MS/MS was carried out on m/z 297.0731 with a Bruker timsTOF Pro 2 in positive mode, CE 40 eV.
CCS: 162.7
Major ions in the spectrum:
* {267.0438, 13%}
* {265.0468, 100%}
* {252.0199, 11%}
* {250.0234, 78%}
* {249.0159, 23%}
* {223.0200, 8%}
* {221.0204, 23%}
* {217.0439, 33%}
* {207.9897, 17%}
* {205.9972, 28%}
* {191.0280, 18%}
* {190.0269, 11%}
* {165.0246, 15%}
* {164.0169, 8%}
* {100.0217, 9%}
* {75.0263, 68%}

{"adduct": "[M+H]+", "formula": "C13H16N2O2S2", "smiles": "c12sc3nc(SC)n(CCOC)c(=O)c3c1CCC2"}
